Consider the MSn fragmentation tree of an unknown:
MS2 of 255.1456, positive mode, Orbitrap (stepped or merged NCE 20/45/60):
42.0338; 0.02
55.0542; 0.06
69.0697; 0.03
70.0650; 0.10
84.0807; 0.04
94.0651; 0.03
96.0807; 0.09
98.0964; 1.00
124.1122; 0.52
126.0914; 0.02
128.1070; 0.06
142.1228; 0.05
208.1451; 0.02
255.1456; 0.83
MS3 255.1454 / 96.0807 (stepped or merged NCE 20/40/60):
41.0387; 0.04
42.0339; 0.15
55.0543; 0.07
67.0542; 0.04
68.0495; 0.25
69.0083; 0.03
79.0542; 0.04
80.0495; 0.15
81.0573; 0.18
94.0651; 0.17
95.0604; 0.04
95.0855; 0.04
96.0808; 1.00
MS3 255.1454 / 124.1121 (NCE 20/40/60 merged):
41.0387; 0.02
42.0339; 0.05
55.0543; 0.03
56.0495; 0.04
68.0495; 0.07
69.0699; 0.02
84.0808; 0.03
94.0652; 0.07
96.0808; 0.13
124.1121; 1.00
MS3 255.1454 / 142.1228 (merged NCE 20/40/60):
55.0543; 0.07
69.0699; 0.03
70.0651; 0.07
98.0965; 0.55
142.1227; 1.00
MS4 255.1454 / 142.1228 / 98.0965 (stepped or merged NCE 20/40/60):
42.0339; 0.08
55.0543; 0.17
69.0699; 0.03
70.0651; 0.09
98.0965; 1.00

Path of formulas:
C11H19N4O3+, minus C5H9N3O3 gives C6H10N+
C11H19N4O3+, minus C3H5N3O3 gives C8H14N+
C11H19N4O3+, minus C3H3N3O2 gives C8H16NO+, minus C2H4O gives C6H12N+
1. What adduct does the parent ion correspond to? [M+H]+
2. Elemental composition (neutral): C11H18N4O3
3. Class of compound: Organic nitro compounds
4. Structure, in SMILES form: O=[N+]([O-])c1nccn1CC(O)CN1CCCCC1
5. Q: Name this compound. Pimonidazole
